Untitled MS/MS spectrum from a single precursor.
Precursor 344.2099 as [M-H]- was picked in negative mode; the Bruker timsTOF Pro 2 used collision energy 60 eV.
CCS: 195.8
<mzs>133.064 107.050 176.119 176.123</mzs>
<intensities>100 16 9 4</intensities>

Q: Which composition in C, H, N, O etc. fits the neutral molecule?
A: C18H27N5O2
Q: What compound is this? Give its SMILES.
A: O=C(NCCCN1CCCC1=O)Nc1ccc(N2CCCCC2)nc1
